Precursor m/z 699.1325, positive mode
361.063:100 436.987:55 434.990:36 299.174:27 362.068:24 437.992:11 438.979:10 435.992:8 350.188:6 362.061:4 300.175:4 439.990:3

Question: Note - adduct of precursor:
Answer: [2M+Na]+
Question: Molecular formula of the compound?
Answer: C18H14N2O3S
Question: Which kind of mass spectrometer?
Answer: Bruker timsTOF Pro 2
Question: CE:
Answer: stepped 20/40/60 eV
Question: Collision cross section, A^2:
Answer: 255.8
